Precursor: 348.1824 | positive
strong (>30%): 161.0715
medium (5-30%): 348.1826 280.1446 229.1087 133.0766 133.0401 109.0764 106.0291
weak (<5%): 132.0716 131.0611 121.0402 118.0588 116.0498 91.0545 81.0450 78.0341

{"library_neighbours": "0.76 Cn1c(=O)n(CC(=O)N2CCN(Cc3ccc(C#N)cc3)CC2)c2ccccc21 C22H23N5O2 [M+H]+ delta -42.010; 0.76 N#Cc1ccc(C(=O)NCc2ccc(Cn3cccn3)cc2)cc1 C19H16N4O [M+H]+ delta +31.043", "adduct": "[M+H]+", "formula": "C20H21N5O", "fragments": "229.1087 C12H13N4O+, 161.0715 C9H9N2O+, 133.0766 C8H9N2+, 133.0401 C7H5N2O+, 109.0764 C6H9N2+", "rdbe": "13", "smiles": "O=C(c1cccnc1NCCCn1cccn1)N1CCc2ccccc21", "name": "3-(2,3-dihydro-1H-indole-1-carbonyl)-N-[3-(1H-pyrazol-1-yl)propyl]pyridin-2-amine", "instrument": "Bruker timsTOF Pro 2", "collision_energy": "20/40/60 eV combined", "ccs": "185.2"}
